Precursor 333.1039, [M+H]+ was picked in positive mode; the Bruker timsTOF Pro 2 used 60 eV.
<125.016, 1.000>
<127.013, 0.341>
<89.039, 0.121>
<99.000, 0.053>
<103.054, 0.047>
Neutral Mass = 332.0961
Candidate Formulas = C14H21ClN2O3S (+1.5 ppm), C14H15F3N2O4 (-5.3 ppm), C15H22ClO4P (+6.6 ppm), C16H19ClF2O3 (-7.4 ppm), C15H11F3N6 (-9.4 ppm); 79 CHNOPSFCl formulas within 10 ppm
Formula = C14H21ClN2O3S
Fragments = 125.016 C7H6Cl+; 89.039 C7H5+
Diagnostic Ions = 125.016 = chlorobenzyl
Smiles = CNS(=O)(=O)CC(=O)N(C)C(c1ccccc1Cl)C(C)C
